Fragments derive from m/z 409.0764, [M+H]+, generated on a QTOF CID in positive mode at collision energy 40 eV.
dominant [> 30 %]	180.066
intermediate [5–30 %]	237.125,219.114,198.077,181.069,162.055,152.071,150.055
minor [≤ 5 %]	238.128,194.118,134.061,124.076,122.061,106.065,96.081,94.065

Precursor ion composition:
C18H22BrN2O4+
m/z 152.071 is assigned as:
C8H10NO2+
What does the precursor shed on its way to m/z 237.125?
C6H5BrO
State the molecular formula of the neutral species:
C18H21BrN2O4
What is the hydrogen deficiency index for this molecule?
9
Which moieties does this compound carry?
amide, benzene ring, aryl bromide
Candidate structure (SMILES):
CC(CNC(=O)c1coc(C2CCOCC2)n1)Oc1cccc(Br)c1
